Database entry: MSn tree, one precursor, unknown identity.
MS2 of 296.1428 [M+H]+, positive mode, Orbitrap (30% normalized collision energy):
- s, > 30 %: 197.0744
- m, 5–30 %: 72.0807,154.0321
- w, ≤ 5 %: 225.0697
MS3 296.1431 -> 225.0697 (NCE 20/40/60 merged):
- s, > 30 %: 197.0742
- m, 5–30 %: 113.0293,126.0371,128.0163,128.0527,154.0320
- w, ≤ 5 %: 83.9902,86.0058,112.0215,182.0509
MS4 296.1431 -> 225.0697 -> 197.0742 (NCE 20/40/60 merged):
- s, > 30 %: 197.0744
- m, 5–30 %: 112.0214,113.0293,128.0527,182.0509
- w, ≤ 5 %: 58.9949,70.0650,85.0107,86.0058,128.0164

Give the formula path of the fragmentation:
C14H22N3O2S+ -(C4H9N)-> C10H13N2O2S+ -(CO)-> C9H13N2OS+
Neutral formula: C14H21N3O2S
Write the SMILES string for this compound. C(=O)(NC(C)C(=O)N1CCCC1)c1cnc(C(C)C)s1
